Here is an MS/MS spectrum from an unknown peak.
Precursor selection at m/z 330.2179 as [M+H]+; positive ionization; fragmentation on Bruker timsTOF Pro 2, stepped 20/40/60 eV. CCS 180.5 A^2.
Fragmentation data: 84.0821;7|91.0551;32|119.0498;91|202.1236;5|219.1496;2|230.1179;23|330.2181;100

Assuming [M+H]+, what neutral mass results? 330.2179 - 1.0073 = 329.2106 Da.
Mass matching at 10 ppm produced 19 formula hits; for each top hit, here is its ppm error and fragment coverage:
C19H27N3O2 +0.9 ppm, 100%
C12H27N9S -1.2 ppm, 100%
C14H28ClN7 +3.5 ppm, 100%
C12H24FN9O +5.6 ppm, 100%
C15H23N9 +9.1 ppm, 100%
Coverage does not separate C19H27N3O2 from C15H23N9; the formula is C19H27N3O2 (+0.9 ppm, RDBE 8).
Fragment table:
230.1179 C14H16NO2+, loss of C5H12N2
202.1236 C13H16NO+, loss of C6H12N2O
119.0498 C8H7O+, loss of C11H21N3O
91.0551 C7H7+, loss of C12H21N3O2
84.0821 C5H10N+, loss of C14H18N2O2; tetrahydropyridinium (piperidine type)
Our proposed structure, Cc1ccc(C(=O)N2CCCC(C(=O)N3CCCC(N)C3)C2)cc1, matches the formula C19H27N3O2.
